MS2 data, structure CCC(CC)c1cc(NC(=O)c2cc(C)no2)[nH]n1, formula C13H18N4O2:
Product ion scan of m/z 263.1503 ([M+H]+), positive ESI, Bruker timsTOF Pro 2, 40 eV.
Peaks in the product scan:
High (above 30% of base peak): 82.029 [C4H4NO+]
Mid (5-30%): 245.138 [C13H17N4O+]	204.114	180.114 [C9H14N3O+]	178.134	176.118	164.118 [C9H14N3+]	154.134 [C8H16N3+]	136.051	134.071 [C7H8N3+]	122.072 [C6H8N3+]	120.057 [C6H6N3+]	110.036 [C4H4N3O+]	96.056	84.056 [C3H6N3+]	84.045 [C4H6NO+]
Low (below 5%): 160.051	134.035	132.056 [C7H6N3+]
CCS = 166.8
